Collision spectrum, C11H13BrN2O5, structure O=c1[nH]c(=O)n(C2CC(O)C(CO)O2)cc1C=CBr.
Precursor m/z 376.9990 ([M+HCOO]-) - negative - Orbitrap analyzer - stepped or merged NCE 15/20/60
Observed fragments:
tall, above 30% of base peak | 78.9183 330.9920
medium, 5-30% | 41.9981
short, below 5% | 240.9098 44.9977
